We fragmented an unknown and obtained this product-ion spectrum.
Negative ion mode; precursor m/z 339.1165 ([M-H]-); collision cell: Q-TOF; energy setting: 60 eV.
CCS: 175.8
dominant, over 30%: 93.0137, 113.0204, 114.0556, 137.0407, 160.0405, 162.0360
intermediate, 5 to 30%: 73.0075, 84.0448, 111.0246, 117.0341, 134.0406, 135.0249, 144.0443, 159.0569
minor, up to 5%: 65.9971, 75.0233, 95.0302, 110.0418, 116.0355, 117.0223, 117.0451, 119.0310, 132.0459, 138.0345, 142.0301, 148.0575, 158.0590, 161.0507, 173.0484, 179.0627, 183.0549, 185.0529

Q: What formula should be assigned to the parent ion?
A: C16H17F2N2O4-
Q: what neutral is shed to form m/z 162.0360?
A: C7H12FNO3
Q: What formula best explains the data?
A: C16H18F2N2O4
Q: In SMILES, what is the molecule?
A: c1(C(CC(=O)N2CCC(C(=O)O)C2)NC(C)=O)c(F)cccc1F
